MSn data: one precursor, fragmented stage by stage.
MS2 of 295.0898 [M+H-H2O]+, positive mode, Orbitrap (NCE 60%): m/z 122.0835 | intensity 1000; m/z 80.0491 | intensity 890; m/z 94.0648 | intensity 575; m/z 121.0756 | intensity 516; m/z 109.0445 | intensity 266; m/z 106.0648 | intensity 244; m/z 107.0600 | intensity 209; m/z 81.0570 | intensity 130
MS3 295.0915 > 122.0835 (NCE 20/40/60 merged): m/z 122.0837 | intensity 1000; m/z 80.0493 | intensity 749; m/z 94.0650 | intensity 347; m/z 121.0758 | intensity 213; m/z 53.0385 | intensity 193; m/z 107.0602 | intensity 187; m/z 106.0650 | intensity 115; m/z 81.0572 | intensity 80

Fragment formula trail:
C14H16FN2O2S+ -(C7H6FO2S)-> C7H10N2+
Question: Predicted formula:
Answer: C14H17FN2O3S
Question: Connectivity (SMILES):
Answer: Cc1cc(F)ccc1S(=O)(=O)NCC(O)c1cccn1C
